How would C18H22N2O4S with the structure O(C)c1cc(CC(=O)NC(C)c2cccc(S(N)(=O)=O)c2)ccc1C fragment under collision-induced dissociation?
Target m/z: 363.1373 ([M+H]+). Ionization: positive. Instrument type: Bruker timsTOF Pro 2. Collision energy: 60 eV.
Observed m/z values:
135.081 : 1.00; 103.054 : 0.62; 104.062 : 0.40; 105.070 : 0.39; 77.038 : 0.33; 79.980 : 0.19; 120.057 : 0.18; 91.054 : 0.15;
79.054 : 0.13; 78.047 : 0.10; 120.081 : 0.06; 179.084 : 0.05; 209.096 : 0.04; 191.086 : 0.04; 207.081 : 0.04; 93.070 : 0.03
CCS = 187.8
